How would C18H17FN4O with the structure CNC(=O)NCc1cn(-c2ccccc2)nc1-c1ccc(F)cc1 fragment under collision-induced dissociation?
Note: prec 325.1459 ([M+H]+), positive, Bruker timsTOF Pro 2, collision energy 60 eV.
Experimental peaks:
strong (>30%): 77.039 95.030 [C6H4F+] 104.050 117.058 121.046 122.041 130.066 148.056 234.072 [C16H9FN+] 235.078 [C16H10FN+] 236.076 [C15H9FN2+] 237.084 [C15H10FN2+] 249.083 [C16H10FN2+] 250.090 [C16H11FN2+]
medium (5-30%): 101.039
Collision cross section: 181.0
